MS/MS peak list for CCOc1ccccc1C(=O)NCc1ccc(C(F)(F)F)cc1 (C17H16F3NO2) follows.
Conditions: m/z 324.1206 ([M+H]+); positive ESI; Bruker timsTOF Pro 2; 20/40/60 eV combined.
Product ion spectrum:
(93.0341,88)|(109.0454,157) (C7H6F+)|(121.0293,440) (C7H5O2+)|(121.0654,389)|(131.0497,132)|(149.0606,1000) (C9H9O2+)|(159.0422,350) (C8H6F3+)|(324.1212,177) (C17H17F3NO2+)
